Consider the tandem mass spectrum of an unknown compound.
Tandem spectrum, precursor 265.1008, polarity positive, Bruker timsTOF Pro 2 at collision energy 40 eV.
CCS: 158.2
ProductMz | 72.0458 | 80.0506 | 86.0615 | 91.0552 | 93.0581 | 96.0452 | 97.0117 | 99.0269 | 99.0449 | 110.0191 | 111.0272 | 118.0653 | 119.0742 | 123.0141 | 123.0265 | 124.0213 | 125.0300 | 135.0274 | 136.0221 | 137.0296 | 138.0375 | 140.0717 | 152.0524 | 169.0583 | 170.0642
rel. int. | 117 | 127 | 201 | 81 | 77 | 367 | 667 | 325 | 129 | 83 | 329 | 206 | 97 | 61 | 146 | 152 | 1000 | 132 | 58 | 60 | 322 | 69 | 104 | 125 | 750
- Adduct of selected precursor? [M+H]+
- Which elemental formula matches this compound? C13H16N2O2S
- Identify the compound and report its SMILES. C1COC(c2cccs2)CN1C(=O)CCCC#N
